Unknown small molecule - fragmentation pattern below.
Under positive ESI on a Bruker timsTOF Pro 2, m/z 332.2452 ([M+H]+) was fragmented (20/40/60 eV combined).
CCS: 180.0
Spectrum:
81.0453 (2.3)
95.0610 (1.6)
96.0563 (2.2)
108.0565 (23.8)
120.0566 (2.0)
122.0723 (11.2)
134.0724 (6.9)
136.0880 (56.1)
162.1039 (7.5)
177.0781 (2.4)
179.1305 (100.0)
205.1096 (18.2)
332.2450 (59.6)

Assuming [M+H]+, what neutral mass results? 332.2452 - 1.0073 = 331.2379 Da.
Within 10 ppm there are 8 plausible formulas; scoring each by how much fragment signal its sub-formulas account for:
C18H29N5O +2.2 ppm, 100%
C16H34N3O2P -2.8 ppm, 54%
C17H34ClN3O -3.4 ppm, 51%
C17H33NO5 +6.2 ppm, 52%
Top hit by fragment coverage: C18H29N5O [+2.2 ppm, RDBE 7]
Annotated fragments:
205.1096 C10H13N4O+, loss of C8H17N
179.1305 C9H15N4+, loss of C9H15NO
162.1039 C9H12N3+, loss of C9H18N2O
136.0880 C7H10N3+, loss of C11H20N2O
134.0724 C7H8N3+, loss of C11H22N2O
122.0723 C6H8N3+, loss of C12H22N2O
108.0565 C5H6N3+, loss of C13H24N2O
Match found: C18H29N5O / CCC1CCC(NC(=O)N2CCCN(c3cccnn3)CC2)CC1
